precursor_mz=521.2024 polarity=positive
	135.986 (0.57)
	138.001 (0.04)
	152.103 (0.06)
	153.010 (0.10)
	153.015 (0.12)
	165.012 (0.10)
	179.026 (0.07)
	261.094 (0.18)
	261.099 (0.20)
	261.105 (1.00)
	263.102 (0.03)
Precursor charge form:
[2M+H]+
What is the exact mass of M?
260.0983
Best-fit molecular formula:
C14H16N2OS
Which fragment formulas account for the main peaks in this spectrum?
261.105 C14H17N2OS+; 165.012 C7H5N2OS+; 138.001 C6H4NOS+; 135.986 C6H2NOS+
Please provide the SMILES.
N#Cc1ccsc1C(=O)N1CC2CCCCC2C1
Instrument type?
Bruker timsTOF Pro 2
Which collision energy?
60 eV
Collision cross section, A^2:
226.2
